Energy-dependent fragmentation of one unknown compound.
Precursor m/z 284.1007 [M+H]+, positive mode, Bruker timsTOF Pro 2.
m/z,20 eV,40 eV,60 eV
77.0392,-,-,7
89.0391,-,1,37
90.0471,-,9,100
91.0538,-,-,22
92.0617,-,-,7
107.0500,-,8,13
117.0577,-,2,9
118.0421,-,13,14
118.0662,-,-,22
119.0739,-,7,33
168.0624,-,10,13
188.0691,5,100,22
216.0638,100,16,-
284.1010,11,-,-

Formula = C13H12F3N3O
Smiles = O=C(NCC(F)(F)F)c1ccc(Cn2cccn2)cc1
